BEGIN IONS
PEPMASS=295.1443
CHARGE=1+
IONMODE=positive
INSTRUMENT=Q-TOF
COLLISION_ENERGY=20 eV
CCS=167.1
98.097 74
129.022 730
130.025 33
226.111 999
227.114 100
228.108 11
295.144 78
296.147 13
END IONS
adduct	[M+H]+
neutral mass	294.1360
precursor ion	C13H20ClN6+
fragments	226.111 C11H17ClN3+, 129.022 C5H6ClN2+, 98.097 C6H12N+
formula	C13H19ClN6
rdbe	7
groups	tertiary amine, piperidine, pyrazole, aryl chloride
smiles	Cn1ncc(Cl)c1CN1CCC(Cn2cncn2)CC1
name	1-[(4-chloro-1-methyl-1H-pyrazol-5-yl)methyl]-4-[(1H-1,2,4-triazol-1-yl)methyl]piperidine
